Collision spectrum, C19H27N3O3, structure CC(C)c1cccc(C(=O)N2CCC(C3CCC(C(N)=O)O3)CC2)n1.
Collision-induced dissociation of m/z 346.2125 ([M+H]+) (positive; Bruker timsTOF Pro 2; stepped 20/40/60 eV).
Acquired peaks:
strong (>30%): 120.0817 [C8H10N+] 346.2129 [C19H28N3O3+]
medium (5-30%): 77.0389 [C6H5+] 91.0549 [C7H7+] 93.0706 [C7H9+] 148.0765 [C9H10NO+] 177.1027 [C10H13N2O+] 301.1918 [C18H25N2O2+]
weak (<5%): 92.0498 [C6H6N+] 103.0549 [C8H7+] 165.1026 [C9H13N2O+] 181.1348 [C10H17N2O+]
